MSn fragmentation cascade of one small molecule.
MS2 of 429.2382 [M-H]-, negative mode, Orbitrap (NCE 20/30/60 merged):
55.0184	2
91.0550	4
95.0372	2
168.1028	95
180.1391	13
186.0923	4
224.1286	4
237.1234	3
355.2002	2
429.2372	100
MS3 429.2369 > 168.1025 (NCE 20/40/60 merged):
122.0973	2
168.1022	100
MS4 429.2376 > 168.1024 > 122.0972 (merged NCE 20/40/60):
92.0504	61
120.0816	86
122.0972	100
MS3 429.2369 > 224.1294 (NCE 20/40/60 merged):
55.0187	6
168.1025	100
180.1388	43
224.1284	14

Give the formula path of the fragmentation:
C24H33N2O5- -(C15H19NO3)-> C9H14NO2- -(CH2O2)-> C8H12N-
C24H33N2O5- -(C12H15NO2)-> C12H18NO3-
{"formula": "C24H34N2O5", "class": "Carboxylic acids and derivatives / Amino acids, peptides, and analogues", "smiles": "CCOC(=O)C(CCc1ccccc1)NC(C)C(=O)N1C(C(=O)O)CC2CCCCC21", "name": "trandolapril"}
